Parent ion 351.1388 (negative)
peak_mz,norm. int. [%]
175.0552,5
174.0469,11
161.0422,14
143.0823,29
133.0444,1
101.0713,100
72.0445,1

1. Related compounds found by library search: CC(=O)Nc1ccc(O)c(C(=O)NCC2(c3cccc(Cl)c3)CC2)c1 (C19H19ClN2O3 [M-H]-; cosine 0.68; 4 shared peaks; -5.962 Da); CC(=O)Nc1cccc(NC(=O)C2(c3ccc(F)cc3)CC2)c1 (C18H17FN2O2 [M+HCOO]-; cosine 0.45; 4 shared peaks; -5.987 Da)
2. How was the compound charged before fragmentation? [M+HCOO]-
3. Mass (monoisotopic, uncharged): 306.1402
4. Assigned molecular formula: C16H22N2O2S
5. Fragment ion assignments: 174.0469 C6H10N2O2S-; 161.0422 C10H9S-; 143.0823 C6H11N2O2-; 101.0713 C4H9N2O-
6. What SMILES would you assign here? CC(=O)NCCNC(=O)CSC1CCCc2ccccc21
7. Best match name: N-(2-acetamidoethyl)-2-(1,2,3,4-tetrahydronaphthalen-1-ylsulfanyl)acetamide
8. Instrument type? Bruker timsTOF Pro 2
9. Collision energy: 40 eV
10. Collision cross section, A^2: 194.2
